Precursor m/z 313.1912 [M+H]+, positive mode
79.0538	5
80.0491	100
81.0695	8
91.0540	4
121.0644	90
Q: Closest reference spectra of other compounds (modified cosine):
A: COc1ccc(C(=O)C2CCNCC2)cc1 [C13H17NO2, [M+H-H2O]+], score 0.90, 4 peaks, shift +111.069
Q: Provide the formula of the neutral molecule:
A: C19H24N2O2
Q: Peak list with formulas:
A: 121.0644 C8H9O+; 81.0695 C6H9+; 80.0491 C5H6N+
Q: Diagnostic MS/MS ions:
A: 91.0540 = benzyl/tropylium
Q: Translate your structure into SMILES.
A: C1CCC(c2ccc(OC)cc2)CN(C(=O)Cn2cccc2)C1
Q: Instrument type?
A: Orbitrap ID-X
Q: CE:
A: 60% (normalized)
